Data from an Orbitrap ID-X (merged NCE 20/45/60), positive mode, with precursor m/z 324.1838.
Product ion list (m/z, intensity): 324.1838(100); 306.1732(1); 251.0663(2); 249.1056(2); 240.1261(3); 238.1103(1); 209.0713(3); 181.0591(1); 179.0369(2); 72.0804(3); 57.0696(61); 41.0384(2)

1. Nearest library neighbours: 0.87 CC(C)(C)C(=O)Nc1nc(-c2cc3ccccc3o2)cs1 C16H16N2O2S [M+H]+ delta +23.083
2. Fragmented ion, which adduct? [M+H]+
3. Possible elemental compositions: C17H26ClN3O (+0.3 ppm), C16H26N3O2P (+0.8 ppm), C15H25N5OS (-4.5 ppm); 10 CHNOPSFCl formulas within 5 ppm
4. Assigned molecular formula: C17H26ClN3O
5. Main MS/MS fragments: 240.1261 C12H19ClN3+; 72.0804 C4H10N+; 57.0696 C4H9+
6. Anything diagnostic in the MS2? 57.0696 = butyl cation
7. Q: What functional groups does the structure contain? amide; tertiary amine; aniline nitrogen; benzene ring; piperazine; aryl chloride
8. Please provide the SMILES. CCN1CCN(c2c(Cl)cccc2NC(=O)C(C)(C)C)CC1
9. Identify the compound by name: N-[3-chloro-2-(4-ethylpiperazin-1-yl)phenyl]-2,2-dimethylpropanamide
